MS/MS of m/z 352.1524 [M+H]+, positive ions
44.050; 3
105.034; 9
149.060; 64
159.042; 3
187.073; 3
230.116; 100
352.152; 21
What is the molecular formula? C19H20F3NO2. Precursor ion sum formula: C19H21F3NO2+. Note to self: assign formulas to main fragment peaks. 230.116 C12H15F3N+, 149.060 C9H9O2+, 105.034 C7H5O+. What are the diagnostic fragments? 105.034 = benzoyl. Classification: Benzoic acids and derivatives. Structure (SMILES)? CC(Cc1cccc(C(F)(F)F)c1)NCCOC(=O)c1ccccc1. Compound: benfluorex. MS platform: Orbitrap ID-X. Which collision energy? 20% (normalized).
